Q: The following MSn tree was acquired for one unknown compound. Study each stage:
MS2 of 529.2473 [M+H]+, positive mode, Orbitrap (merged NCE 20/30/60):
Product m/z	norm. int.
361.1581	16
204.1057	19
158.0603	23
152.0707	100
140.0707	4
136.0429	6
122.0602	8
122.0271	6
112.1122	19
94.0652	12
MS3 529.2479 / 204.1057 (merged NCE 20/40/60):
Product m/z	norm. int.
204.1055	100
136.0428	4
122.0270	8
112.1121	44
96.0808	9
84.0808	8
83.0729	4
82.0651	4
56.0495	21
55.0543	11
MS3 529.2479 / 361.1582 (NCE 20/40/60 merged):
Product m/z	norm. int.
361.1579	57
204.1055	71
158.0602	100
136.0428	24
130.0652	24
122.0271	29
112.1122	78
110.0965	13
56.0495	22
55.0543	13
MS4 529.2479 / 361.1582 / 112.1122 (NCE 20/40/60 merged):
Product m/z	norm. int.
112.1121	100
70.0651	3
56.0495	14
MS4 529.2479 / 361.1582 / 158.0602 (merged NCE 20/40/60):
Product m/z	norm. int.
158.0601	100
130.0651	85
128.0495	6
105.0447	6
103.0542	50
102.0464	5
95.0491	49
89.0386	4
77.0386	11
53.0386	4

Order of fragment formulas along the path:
C27H37N4O5S+, minus C18H19N3O3 gives C9H18NO2S+
C27H37N4O5S+, minus C8H12N2O2 gives C19H25N2O3S+, minus C12H11NO3S gives C7H14N+
C27H37N4O5S+, minus C8H12N2O2 gives C19H25N2O3S+, minus C9H17NO2S gives C10H8NO+
Q: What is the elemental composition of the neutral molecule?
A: C27H36N4O5S
Q: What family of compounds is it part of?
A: Indolecarboxylic acids and derivatives
Q: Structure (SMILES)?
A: CCS(=O)(=O)N1CCC(C(C)n2c(C)c(C(=O)NCc3c(OC)cc(C)[nH]c3=O)c3ccccc32)CC1
